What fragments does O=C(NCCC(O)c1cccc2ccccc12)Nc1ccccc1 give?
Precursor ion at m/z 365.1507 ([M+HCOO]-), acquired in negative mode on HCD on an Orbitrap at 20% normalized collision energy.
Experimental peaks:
strong (>30%): 44.0137 [CH2NO-] 44.9977 226.0866 [C14H12NO2-] 319.1445 [C20H19N2O2-]
medium (5-30%): 41.9980 [CNO-] 169.0652 [C12H9O-]
